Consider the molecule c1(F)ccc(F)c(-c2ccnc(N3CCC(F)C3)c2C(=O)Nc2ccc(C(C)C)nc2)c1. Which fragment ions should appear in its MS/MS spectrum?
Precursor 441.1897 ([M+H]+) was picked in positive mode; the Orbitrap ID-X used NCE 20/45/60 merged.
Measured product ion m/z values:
+ [≤ 5 %]: 117.0699, 138.0915, 148.0633, 208.0571, 234.1488, 235.1521, 236.1547, 265.0780, 268.0806
++ [5–30 %]: 137.1074, 163.0868, 190.0466, 218.0417, 257.0889, 259.1046, 279.1113, 285.0843, 305.0904, 441.1898
+++ [> 30 %]: 267.0735
